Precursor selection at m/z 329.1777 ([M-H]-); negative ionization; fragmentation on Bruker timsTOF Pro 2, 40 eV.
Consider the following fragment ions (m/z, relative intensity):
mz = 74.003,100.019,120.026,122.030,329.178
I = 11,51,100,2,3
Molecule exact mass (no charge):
330.1856
Ion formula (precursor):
C18H22FN4O-
Determine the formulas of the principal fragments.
120.026 C7H3FN-, 100.019 C7H2N-
Q: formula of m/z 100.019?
C7H2N-
Which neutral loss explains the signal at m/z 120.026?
C11H19N3O
From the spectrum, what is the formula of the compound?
C18H23FN4O
Total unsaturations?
9
Which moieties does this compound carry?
amide; tertiary amine; nitrile; benzene ring; piperidine; pyrrolidine; aryl fluoride
SMILES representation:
N(C(=O)c1ccc(F)c(C#N)c1)C1CCN(C2CCN(C)CC2)C1
